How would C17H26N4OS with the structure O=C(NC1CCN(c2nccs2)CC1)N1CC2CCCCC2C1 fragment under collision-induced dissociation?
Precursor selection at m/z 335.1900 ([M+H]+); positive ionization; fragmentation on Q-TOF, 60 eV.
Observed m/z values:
MODERATE [5–30 %]: m/z 109.102	67.055	167.064	126.128	210.070	81.071
INTENSE [> 30 %]: m/z 113.017	139.033
